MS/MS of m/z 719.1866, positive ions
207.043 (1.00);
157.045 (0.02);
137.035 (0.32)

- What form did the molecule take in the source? [2M+H]+
- Predicted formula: C15H13F4N3O3
- What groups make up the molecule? amide; methoxy; benzene ring; pyrazole; trifluoromethyl; aryl fluoride
- Output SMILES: COc1ccc(C(NC(=O)c2cc3n(n2)CCO3)C(F)(F)F)cc1F
- Instrument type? Bruker timsTOF Pro 2
- Collision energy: 60 eV
- CCS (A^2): 242.3
